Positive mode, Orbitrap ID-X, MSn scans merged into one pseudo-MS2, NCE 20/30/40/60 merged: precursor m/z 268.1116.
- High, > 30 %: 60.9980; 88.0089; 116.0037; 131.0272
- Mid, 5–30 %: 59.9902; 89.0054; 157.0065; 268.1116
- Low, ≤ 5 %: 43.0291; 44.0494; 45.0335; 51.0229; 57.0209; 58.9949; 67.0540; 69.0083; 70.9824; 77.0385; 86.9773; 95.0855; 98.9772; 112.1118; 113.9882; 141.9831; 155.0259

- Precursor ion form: [M+H]+
- Suggest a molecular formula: C12H17N3O2S
- Which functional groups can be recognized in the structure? methoxy; urea; thiazole
- Which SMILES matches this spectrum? C(NC(=O)Nc1ncc(OC)s1)C1CC=CCC1
